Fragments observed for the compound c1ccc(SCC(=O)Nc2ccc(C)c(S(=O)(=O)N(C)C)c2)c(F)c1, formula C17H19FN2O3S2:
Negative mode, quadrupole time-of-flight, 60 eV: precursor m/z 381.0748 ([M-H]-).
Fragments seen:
No.  ProductMz  Rel. Int.  Annotation
1  75.0250  11
2  95.0313  25  C6H4F-
3  105.0588  4  C7H7N-
4  106.9965  4  C6H3S-
5  108.0132  3  C2H6NO2S-
6  127.0026  100  C6H4FS-
7  162.0020  3  C8H4NOS-
8  163.0104  4
9  224.0542  5  C14H10NS-
Ion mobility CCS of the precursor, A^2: 188.1
